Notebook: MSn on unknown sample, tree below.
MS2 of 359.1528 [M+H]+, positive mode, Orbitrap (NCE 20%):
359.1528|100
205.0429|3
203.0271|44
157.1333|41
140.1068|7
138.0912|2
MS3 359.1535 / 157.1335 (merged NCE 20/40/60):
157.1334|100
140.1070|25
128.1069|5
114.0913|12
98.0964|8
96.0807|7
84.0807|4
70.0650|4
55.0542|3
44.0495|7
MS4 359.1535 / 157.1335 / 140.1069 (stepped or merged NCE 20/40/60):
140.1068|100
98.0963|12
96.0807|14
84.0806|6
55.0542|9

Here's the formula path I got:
C18H23N4O2S+, minus C10H6N2OS gives C8H17N2O+, minus H3N gives C8H14NO+
1. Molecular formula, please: C18H22N4O2S
2. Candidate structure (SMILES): O=C(Cc1csc(-c2ccccn2)n1)NCC1CN2CCCC2CO1
